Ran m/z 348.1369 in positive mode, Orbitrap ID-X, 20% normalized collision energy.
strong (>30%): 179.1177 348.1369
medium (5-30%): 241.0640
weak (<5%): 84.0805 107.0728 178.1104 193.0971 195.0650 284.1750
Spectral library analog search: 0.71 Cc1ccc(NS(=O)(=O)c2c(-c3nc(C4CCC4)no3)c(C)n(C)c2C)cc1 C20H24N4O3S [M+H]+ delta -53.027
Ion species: [M+H]+
Uncharged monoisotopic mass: 347.1304
Neutral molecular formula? C17H21N3O3S
Which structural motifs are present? lactam, aniline nitrogen, sulfonamide, benzene ring
What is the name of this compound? 2-ETHYL-N-(3-METHYLPHENYL)-1-OXO-1H,2H,3H,4H,5H-PYRROLO[1,2-A][1,4]DIAZEPINE-8-SULFONAMIDE
Compound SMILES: CCN1CCCn2cc(S(=O)(=O)Nc3cccc(C)c3)cc2C1=O
